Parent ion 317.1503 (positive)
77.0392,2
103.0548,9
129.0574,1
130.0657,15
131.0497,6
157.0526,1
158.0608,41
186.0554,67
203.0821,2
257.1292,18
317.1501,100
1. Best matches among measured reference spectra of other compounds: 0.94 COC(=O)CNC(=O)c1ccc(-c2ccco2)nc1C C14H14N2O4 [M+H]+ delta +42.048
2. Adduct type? [M+H]+
3. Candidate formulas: C10H20N8O2S (+0.1 ppm), C17H20N2O4 (+2.3 ppm), C10H25N2O7P (+9.8 ppm), C15H19F3N2O2 (+10.0 ppm); 47 CHNOPSFCl formulas within 10 ppm
4. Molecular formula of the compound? C17H20N2O4
5. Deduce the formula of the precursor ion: C17H21N2O4+
6. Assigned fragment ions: 257.1292 C15H17N2O2+; 186.0554 C11H8NO2+; 158.0608 C10H8NO+; 130.0657 C9H8N+
7. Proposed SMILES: CCC(C)(NC(=O)c1ccc(-c2ccco2)nc1C)C(=O)OC
8. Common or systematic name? methyl 2-{[6-(furan-2-yl)-2-methylpyridin-3-yl]formamido}-2-methylbutanoate
9. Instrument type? Bruker timsTOF Pro 2
10. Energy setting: 20/40/60 eV combined
11. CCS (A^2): 177.3
